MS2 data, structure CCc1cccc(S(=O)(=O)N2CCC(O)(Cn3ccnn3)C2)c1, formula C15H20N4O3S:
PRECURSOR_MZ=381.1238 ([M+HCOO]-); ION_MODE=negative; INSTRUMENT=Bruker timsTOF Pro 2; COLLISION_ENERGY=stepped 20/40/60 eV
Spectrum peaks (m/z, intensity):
63.962=2 = O2S-,68.024=13 = C2H2N3-,169.033=62 = C8H9O2S-,252.070=100 = C12H14NO3S-,307.085=9,335.119=78 = C15H19N4O3S-,381.124=31
Collision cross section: 181.5
